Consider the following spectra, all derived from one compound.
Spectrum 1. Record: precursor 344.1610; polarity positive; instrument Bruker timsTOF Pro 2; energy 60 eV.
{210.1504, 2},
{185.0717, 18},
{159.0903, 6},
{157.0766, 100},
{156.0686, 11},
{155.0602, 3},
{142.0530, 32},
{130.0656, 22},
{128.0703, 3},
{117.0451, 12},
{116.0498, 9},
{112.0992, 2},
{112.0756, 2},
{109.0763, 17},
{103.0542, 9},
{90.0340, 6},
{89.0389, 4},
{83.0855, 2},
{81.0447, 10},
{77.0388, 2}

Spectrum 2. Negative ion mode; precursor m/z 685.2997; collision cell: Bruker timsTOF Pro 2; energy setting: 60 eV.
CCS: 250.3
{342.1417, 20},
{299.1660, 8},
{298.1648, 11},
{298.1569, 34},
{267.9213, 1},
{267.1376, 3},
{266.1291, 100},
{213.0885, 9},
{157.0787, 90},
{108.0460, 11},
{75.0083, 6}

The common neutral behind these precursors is 343.1537 from 344.1610 as [M+H]+; 343.1535 from 685.2997 as [2M-H]-.
Top-ranked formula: C18H21N3O4
Can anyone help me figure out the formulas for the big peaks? from the [2M-H]- precursor, 298.1569 C17H20N3O2-, 266.1291 C16H16N3O-, 157.0787 C10H9N2-, 108.0460 C6H6NO-
Structure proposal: COCC1(C(=O)O)CCN(C(=O)c2ccc3nc(C)c(C)nc3c2)C1
